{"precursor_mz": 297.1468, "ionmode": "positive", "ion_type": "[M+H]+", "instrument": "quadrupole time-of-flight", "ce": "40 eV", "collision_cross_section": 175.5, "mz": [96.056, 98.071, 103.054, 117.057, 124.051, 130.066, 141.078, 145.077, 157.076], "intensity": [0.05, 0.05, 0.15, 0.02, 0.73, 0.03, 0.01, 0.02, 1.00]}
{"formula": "C15H16N6O", "name": "3-(1-methyl-1H-pyrazol-3-yl)-1-[(5-phenyl-1H-imidazol-2-yl)methyl]urea", "smiles": "c1(CNC(=O)Nc2ccn(C)n2)ncc(-c2ccccc2)[nH]1"}
